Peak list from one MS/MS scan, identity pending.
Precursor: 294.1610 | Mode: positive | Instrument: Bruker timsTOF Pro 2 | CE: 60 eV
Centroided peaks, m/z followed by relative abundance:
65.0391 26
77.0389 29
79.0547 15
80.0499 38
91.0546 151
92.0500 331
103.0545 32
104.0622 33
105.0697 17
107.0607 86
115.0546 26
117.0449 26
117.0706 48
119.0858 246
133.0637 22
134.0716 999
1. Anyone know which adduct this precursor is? [M+H]+
2. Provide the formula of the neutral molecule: C18H19N3O
3. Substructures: amide; benzene ring; imidazole
4. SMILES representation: Cc1ccc(CCC(=O)Nc2nc3ccccc3[nH]2)c(C)c1
